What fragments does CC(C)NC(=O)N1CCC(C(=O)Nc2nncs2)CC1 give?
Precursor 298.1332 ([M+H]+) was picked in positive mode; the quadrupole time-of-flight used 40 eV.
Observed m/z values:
large (> 30 %)	112.076 84.081
medium (5–30 %)	127.992 102.013 94.066
small (≤ 5 %)	67.054
